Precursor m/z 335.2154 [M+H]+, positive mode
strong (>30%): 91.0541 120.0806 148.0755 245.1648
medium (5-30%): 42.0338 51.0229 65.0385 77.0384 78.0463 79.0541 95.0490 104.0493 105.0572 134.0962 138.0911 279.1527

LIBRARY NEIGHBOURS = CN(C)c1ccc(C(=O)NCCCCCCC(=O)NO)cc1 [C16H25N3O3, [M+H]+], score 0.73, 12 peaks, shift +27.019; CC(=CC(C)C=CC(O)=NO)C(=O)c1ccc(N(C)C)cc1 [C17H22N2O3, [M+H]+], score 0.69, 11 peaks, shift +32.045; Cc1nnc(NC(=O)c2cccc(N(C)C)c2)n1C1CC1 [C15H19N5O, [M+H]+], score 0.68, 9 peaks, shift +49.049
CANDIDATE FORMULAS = C19H30N2OS (+0.7 ppm), C11H26N8O4 (+1.3 ppm), C18H32ClFO2 (+1.9 ppm), C16H28F6 (-4.2 ppm); 11 CHNOPSFCl formulas within 5 ppm
FORMULA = C19H30N2OS
PRECURSOR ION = C19H31N2OS+
FRAGMENTS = 279.1527 C15H23N2OS+; 245.1648 C15H21N2O+; 148.0755 C9H10NO+; 120.0806 C8H10N+; 105.0572 C7H7N+; 91.0541 C7H7+; 77.0384 C6H5+; 65.0385 C5H5+
DIAGNOSTIC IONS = 77.0384 = phenyl
SMILES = CN(C)c1cccc(C(=O)N2CCCCC2CSC(C)(C)C)c1
INSTRUMENT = Orbitrap ID-X, MSn scans merged into one pseudo-MS2
COLLISION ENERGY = stepped or merged NCE 20/30/40/60
